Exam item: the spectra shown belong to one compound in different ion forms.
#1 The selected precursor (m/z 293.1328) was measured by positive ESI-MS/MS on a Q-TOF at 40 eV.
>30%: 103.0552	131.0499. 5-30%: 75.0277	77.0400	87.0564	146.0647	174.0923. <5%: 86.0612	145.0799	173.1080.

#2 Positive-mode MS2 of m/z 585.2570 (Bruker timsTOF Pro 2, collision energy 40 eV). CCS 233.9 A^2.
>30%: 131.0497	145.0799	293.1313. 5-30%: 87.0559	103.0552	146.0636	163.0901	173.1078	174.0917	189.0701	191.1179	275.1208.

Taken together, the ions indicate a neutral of 292.1255 from 293.1328 as [M+H]+; 292.1249 from 585.2570 as [2M+H]+.
1. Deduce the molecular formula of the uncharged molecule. C15H20N2O2S
2. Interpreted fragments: from the [M+H]+ precursor, 146.0647 C6H12NOS+, 131.0499 C9H7O+, 103.0552 C8H7+, 87.0564 C3H7N2O+, 75.0277 C3H7S+
3. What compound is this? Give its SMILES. CSC(C)C(=O)N1CCNC(=O)CC1c1ccccc1
